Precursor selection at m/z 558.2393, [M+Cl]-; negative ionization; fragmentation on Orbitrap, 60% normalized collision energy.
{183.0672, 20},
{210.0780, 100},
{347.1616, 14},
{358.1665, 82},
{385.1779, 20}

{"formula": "C30H33N7O2", "rdbe": "18", "smiles": "C(=O)(C=C)N1CCCC(n2nc(-c3cccc(C(=O)Nc4ccc(C(C)C)c(C)c4)c3)c3c(N)ncnc32)C1", "name": "Discontinued See A191400"}
